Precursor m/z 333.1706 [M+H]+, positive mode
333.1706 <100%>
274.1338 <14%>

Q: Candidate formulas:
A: C20H28S2 (+0.2 ppm), C20H20N4O (-1.2 ppm), C10H26F2N6S2 (+1.4 ppm), C15H20F4N4 (+2.8 ppm), C17H21FN4O2 (-4.6 ppm); 22 CHNOPSFCl formulas within 5 ppm
Q: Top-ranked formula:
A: C20H20N4O
Q: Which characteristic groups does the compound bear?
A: amide; benzene ring; imidazole
Q: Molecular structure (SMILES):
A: Cc1ccc(-c2nc3n(C)c4ccccc4n3c2CCC(N)=O)cc1
Q: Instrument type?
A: Orbitrap ID-X
Q: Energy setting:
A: NCE 20
